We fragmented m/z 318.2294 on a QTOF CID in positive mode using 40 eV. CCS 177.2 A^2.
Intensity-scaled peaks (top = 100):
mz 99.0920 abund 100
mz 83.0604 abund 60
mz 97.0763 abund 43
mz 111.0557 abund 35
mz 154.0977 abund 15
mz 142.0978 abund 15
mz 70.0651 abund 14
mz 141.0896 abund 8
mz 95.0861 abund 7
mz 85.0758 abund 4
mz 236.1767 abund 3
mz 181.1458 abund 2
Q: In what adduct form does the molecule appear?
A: [M+H]+
Q: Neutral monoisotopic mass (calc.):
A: 317.2216
Q: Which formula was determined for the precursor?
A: C17H28N5O+
Q: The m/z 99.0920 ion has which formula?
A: C5H11N2+
Q: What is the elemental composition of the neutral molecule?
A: C17H27N5O
Q: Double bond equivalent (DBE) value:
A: 7
Q: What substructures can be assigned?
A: tertiary amine, urea, piperazine, imidazole
Q: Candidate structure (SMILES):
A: C1C(c2nccn2C)N(C)CCN1C(=O)NCCC1=CCCC1
